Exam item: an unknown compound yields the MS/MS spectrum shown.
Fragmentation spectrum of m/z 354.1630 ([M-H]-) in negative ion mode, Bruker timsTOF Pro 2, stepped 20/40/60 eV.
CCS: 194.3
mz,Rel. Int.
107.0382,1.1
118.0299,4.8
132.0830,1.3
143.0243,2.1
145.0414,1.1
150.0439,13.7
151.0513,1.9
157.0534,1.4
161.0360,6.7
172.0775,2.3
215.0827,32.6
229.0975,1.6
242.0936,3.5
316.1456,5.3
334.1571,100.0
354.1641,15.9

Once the [M-H]- adduct is accounted for, M = 354.1630 + 1.0073 = 355.1703 Da.
Mass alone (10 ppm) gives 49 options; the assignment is C20H22FN3O2, error +1.9 ppm, RDBE 11.
Assigned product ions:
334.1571 C20H20N3O2-, loss of hydrogen fluoride (FH)
316.1456 C20H18N3O-, loss of FH3O
242.0936 C13H12N3O2-, loss of C7H9F
215.0827 C12H11N2O2-, loss of C8H10FN
161.0360 C8H5N2O2-, loss of C12H16FN
118.0299 C7H4NO-, loss of C13H17FN2O
Putative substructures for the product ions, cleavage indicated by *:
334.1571 *c1ccc(C(N)=O)cc1NC(=O)C1CCCN(Cc2ccccc2)C1
242.0936 *c1ccc(C(N)=O)cc1NC(=O)C1CCCN(*)C1
161.0360 *C(=O)Nc1cc(C(N)=O)ccc1*
118.0299 *c1ccc(C(N)=O)cc1*
The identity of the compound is NC(=O)c1ccc(F)c(NC(=O)C2CCCN(Cc3ccccc3)C2)c1, formula C20H22FN3O2.
